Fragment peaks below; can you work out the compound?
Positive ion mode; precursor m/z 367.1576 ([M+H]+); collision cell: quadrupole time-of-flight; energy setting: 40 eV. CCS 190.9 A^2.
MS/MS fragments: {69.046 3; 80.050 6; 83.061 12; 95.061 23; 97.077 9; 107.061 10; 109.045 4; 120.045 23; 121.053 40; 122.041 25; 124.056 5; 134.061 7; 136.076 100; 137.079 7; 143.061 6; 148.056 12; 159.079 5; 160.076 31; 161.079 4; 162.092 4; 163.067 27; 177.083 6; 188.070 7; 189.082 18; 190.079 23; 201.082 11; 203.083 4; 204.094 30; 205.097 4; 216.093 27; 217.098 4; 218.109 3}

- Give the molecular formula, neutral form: C20H19FN4O2
- Can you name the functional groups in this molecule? lactam; methoxy; benzene ring; pyrazole; aryl fluoride
- Assigned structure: COc1ccccc1N1CCC(Nc2cnn(-c3ccccc3F)c2)C1=O
